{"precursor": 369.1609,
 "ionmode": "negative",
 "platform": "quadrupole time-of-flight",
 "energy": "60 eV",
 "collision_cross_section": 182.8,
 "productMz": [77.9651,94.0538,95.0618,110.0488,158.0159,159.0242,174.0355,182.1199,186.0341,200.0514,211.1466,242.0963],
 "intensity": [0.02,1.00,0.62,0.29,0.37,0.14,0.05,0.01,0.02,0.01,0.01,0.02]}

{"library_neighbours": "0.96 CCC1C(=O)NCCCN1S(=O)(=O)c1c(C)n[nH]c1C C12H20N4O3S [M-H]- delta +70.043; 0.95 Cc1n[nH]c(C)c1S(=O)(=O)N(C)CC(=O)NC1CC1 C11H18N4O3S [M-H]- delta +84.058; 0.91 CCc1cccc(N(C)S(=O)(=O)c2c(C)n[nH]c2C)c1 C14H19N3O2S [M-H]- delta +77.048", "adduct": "[M-H]-", "formula": "C16H26N4O4S", "smiles": "Cc1n[nH]c(C)c1S(=O)(=O)N1CCCC(C(=O)NC2CCOCC2)C1"}
